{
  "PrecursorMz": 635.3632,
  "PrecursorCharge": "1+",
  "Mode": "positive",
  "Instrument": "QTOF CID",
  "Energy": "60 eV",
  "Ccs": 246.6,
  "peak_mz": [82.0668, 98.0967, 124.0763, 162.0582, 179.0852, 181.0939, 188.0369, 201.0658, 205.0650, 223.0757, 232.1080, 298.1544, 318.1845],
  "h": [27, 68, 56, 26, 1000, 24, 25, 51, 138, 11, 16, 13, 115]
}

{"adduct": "[2M+H]+", "neutral_mass": "317.1773", "formula": "C14H27N3O3S", "smiles": "CC1CCC(CNC(=O)N2CCC(CS(N)(=O)=O)CC2)C1"}
